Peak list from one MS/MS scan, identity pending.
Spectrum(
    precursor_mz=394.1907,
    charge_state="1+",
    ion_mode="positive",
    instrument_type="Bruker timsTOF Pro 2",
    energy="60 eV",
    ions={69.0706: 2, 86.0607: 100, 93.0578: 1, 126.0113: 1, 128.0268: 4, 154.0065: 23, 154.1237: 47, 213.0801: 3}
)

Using [M+H]+, the arithmetic 394.1907 - 1.0073 gives 393.1834 Da for M.
Even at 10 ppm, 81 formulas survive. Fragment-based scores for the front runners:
C18H27N5O3S -0.1 ppm, 100%
C15H25F2N5O5 +2.7 ppm, 100%
C13H22F3N9O2 -3.6 ppm, 100%
C20H28ClN3O3 +3.8 ppm, 100%
C19H28N3O4P +4.3 ppm, 100%
In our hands C20H28ClN3O3 and C18H27N5O3S covered the product ions equally; we went with C20H28ClN3O3 (+3.8 ppm, RDBE 8).
Observed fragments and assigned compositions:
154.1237 C9H16NO+, loss of C11H13ClN2O2
154.0065 C7H5ClNO+, loss of C13H24N2O2
128.0268 C6H7ClN+, loss of C14H22N2O3
86.0607 C4H8NO+, loss of C16H21ClN2O2
Substructures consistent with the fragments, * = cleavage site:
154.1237 *C1COCCN1CC1CCC1
128.0268 *Nc1ccc(*)c(Cl)c1
86.0607 *C(=O)NCCC
Note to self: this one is CCCNC(=O)c1ccc(NC(=O)C2COCCN2CC2CCC2)cc1Cl, C20H28ClN3O3.
